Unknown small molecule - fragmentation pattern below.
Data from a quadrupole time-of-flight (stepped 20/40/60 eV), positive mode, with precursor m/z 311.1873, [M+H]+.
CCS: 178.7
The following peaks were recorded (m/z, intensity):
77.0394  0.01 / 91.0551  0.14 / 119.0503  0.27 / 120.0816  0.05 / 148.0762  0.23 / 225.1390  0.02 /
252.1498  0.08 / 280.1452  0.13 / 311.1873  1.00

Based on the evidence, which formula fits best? C18H22N4O. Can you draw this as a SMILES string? CNC(=O)c1cccc(CNc2ncnc3c2CCCCC3)c1.
